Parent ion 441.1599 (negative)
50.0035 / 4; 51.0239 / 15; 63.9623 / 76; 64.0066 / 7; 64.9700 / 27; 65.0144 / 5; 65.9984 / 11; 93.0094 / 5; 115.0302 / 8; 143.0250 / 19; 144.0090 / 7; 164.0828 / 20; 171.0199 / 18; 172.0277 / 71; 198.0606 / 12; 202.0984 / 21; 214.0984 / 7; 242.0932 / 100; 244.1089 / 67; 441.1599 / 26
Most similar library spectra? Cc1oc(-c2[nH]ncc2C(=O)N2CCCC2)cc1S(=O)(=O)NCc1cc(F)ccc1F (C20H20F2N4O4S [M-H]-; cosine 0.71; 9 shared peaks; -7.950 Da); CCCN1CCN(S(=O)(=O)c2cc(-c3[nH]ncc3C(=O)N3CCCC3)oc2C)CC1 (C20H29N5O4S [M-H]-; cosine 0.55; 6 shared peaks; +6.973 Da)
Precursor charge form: [M-H]-
Neutral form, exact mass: 442.1675
Give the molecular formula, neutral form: C22H26N4O4S
Structural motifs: amide; sulfonamide; benzene ring; pyrrolidine; furan; pyrazole
Structure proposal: Cc1oc(-c2[nH]ncc2C(=O)N2CCCC2)cc1S(=O)(=O)NCCCc1ccccc1
Name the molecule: 2-METHYL-N-(3-PHENYLPROPYL)-5-[4-(PYRROLIDINE-1-CARBONYL)-1H-PYRAZOL-5-YL]FURAN-3-SULFONAMIDE
Which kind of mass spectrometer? Orbitrap ID-X, MSn scans merged into one pseudo-MS2
Which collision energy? NCE 20/40/45/60 merged
